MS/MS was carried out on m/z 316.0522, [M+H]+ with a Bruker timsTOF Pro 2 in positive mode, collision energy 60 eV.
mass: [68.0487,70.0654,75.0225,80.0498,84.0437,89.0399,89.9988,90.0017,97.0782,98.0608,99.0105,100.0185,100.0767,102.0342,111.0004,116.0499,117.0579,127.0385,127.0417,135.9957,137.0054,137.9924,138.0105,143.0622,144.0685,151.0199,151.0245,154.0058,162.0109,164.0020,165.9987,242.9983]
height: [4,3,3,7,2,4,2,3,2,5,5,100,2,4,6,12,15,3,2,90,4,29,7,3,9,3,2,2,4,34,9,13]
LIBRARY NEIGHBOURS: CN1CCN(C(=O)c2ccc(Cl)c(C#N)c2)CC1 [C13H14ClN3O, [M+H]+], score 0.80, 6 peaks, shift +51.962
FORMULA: C12H14ClN3O3S
SMILES: NCC1CN(S(=O)(=O)c2cccc(Cl)c2C#N)CCO1
